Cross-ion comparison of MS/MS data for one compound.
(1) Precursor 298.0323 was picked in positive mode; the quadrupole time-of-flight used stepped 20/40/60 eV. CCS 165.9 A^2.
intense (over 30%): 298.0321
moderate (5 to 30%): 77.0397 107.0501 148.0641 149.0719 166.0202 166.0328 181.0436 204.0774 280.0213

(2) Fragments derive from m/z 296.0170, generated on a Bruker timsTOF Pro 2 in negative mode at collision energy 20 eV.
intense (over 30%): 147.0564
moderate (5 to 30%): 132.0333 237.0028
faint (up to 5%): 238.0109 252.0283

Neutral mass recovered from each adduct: 297.0250 from 298.0323 as [M+H]+, 297.0243 from 296.0170 as [M-H]-.
1. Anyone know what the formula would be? C11H11N3O3S2
2. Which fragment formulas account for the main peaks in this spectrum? from the [M-H]- precursor, 252.0283 C10H10N3OS2-
3. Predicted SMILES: COc1cccc(Nc2nnc(SCC(=O)O)s2)c1
